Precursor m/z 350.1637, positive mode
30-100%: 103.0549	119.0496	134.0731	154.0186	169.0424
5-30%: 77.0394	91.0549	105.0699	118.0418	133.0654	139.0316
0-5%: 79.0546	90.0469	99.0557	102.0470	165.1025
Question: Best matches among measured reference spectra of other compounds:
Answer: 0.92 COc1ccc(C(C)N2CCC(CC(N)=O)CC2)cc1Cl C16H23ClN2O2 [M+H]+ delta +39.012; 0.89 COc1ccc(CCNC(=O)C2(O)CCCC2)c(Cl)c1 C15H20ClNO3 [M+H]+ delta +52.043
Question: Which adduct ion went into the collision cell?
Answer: [M+H]+
Question: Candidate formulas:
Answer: C15H25ClFN3O3 (-1.2 ppm), C15H27NO6S (+1.5 ppm), C18H24ClN3O2 (+2.1 ppm), C19H19N5O2 (+7.3 ppm); 54 CHNOPSFCl formulas within 10 ppm
Question: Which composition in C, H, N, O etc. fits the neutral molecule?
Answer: C18H24ClN3O2
Question: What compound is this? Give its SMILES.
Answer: COc1ccc(C(C)NC2CCC(Cc3nnc(C)o3)C2)cc1Cl
Question: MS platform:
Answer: Bruker timsTOF Pro 2
Question: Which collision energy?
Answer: 60 eV
Question: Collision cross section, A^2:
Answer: 184.5
